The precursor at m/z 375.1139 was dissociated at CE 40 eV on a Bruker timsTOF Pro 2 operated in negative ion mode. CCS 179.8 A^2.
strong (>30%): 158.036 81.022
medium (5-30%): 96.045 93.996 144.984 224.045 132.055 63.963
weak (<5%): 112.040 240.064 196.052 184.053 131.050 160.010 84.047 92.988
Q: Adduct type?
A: [M-H]-
Q: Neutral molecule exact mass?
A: 376.1205
Q: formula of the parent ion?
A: C17H19N4O4S-
Q: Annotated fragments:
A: 224.045 C12H6N3O2-; 158.036 C8H4N3O-; 132.055 C7H6N3-; 93.996 CH4NO2S-; 63.963 O2S-
Q: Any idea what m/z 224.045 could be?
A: C12H6N3O2-
Q: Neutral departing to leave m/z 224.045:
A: C5H13NO2S
Q: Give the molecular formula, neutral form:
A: C17H20N4O4S
Q: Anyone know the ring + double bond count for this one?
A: 10
Q: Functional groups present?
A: amide; sulfonamide; benzene ring; furan; imidazole
Q: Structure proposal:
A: CNS(=O)(=O)c1ccc(C(=O)Nc2nc3ccccc3n2C(C)(C)C)o1
